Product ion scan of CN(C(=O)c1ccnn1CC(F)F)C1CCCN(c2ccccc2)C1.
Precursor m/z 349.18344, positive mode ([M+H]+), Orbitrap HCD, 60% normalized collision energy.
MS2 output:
[55.05401=8; 77.03843=4; 91.05397=3; 95.04890=9; 104.04922=52; 106.06490=13; 117.05715=3; 118.06496=21; 119.07275=5; 130.06505=19; 131.07283=3; 132.08066=77; 144.08085=3; 145.08853=6; 158.09642=54; 159.03648=3; 160.11210=100]
